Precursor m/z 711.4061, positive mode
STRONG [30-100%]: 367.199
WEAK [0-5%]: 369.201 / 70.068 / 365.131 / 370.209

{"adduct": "[2M+Na]+", "neutral_mass": "344.2100", "formula": "C20H28N2O3", "groups": "amide, benzene ring, morpholine, pyrrolidine", "smiles": "CCC(CC(=O)N1CCCC1C(=O)N1CCOCC1)c1ccccc1", "name": "1-[2-(morpholine-4-carbonyl)pyrrolidin-1-yl]-3-phenylpentan-1-one", "instrument": "Bruker timsTOF Pro 2", "collision_energy": "60 eV", "ccs": "259.0"}
